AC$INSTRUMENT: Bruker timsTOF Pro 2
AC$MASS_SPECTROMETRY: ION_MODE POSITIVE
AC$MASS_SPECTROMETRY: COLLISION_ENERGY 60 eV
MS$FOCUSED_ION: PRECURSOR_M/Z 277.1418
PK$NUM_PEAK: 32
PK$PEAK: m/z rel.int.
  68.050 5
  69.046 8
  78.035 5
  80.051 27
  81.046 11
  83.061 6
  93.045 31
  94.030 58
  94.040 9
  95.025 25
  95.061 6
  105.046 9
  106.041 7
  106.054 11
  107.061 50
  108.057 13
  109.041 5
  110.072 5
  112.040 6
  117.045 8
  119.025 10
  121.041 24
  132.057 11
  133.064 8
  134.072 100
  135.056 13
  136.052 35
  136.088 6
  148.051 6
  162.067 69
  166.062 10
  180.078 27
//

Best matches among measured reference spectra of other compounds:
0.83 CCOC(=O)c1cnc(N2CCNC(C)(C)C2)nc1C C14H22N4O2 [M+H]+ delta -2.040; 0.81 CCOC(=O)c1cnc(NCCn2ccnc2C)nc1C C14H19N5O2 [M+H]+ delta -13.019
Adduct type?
[M+H]+
Neutral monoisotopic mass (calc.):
276.1335
Formulas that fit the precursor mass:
C14H19F3O2 (+2.9 ppm), C12H16N6O2 (+3.8 ppm), C9H20N6O2S (-8.4 ppm), C7H16F4N6O (+8.5 ppm), C7H14F2N10 (-9.3 ppm); 18 CHNOPSFCl formulas within 10 ppm
Neutral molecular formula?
C12H16N6O2
Note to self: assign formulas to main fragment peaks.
162.067 C8H8N3O+, 136.052 C6H6N3O+, 134.072 C7H8N3+, 107.061 C6H7N2+, 93.045 C5H5N2+
Assigned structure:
CCOC(=O)c1cnc(NCCn2ccnn2)nc1C
